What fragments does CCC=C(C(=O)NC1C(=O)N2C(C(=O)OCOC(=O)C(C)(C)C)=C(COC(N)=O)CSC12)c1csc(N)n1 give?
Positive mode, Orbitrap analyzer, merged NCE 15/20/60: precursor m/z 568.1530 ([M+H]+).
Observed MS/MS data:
mz,intensity
57.0697,36
94.0649,65
111.0261,14
136.0214,28
153.0479,45
180.0224,46
181.0430,16
208.0538,100
303.0732,15
347.0628,37
477.1260,13
507.1368,34
